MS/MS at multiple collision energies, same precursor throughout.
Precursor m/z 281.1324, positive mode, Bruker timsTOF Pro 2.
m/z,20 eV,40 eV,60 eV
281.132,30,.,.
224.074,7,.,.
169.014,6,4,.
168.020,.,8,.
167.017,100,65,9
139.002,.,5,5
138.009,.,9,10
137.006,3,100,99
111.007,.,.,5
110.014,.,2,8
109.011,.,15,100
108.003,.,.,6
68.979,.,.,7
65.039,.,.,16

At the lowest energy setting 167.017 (C8H7O2S+) is the base peak; at the highest, 109.011 (C6H5S+) is.
- Precursor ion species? [M+H]+
- Give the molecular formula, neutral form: C14H20N2O2S
- Candidate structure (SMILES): CC1CN(C(=O)c2cc3c(s2)CCOC3)CC(C)N1
- Identity: 3,5-dimethyl-1-{4H,6H,7H-thieno[3,2-c]pyran-2-carbonyl}piperazine
